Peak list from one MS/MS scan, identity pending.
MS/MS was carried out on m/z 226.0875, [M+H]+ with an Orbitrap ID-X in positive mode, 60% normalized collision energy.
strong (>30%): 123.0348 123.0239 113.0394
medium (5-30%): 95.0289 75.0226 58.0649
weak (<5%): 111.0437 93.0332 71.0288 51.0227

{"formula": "C11H12FNO3", "smiles": "CC(C)(NC(=O)c1ccc(F)cc1)C(=O)O"}
